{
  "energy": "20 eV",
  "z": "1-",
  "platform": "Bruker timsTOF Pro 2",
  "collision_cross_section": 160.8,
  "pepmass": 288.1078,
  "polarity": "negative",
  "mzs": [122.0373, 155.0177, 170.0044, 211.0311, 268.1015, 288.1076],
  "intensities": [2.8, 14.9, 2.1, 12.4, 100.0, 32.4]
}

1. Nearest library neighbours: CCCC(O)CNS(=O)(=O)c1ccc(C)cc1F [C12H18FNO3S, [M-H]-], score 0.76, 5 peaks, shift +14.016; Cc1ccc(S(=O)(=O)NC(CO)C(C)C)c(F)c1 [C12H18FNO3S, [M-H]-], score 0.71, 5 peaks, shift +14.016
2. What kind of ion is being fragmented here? [M-H]-
3. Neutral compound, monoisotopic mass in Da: 289.1148
4. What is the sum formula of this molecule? C13H20FNO3S
5. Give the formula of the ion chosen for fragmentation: C13H19FNO3S-
6. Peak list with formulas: 268.1015 C13H18NO3S-; 211.0311 C9H9NO3S-; 155.0177 C7H7O2S-
7. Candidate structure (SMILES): OCC(NS(=O)(=O)c1cccc(C)c1F)C(C)(C)C
